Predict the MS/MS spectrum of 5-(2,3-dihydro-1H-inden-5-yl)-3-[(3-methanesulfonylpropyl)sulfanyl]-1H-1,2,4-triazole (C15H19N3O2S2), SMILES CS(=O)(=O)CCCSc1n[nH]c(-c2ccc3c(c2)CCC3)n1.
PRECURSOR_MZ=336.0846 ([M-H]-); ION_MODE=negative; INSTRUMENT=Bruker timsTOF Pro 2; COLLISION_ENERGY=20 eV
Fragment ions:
peak_list = [
    (78.987, 13, "CH3O2S-"),
    (215.052, 2),
    (216.060, 100, "C11H10N3S-"),
    (256.092, 9, "C14H14N3S-"),
    (336.085, 96, "C15H18N3O2S2-")
]
Ion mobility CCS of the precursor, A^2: 183.4
